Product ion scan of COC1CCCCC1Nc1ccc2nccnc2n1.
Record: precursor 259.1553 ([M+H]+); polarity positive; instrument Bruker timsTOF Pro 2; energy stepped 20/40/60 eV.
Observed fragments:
77.039 5
79.029 2
79.055 15
81.070 23
103.030 6
130.040 25
145.064 4
146.070 2
147.067 65
158.071 5
159.070 11
171.067 5
184.077 2
185.083 7
227.130 100
259.156 92
CCS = 157.5
